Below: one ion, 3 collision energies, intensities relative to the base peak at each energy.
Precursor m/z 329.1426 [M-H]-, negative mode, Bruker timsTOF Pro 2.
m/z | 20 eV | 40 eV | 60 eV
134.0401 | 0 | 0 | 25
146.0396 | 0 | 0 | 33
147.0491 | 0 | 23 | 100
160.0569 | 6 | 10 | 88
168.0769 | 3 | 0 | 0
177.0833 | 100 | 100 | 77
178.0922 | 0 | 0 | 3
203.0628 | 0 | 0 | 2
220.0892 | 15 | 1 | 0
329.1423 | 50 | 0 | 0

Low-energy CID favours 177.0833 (C10H10FN2-), whereas high-energy CID favours 147.0491 (C9H6FN-).
1. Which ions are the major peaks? 220.0892 C11H11FN3O-, 177.0833 C10H10FN2-, 160.0569 C10H7FN-, 147.0491 C9H6FN-, 146.0396 C9H5FN-, 134.0401 C8H5FN-
2. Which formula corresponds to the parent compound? C17H19FN4O2
3. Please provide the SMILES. Cc1noc(C)c1CNC(=O)NCCc1c[nH]c2cc(F)ccc12
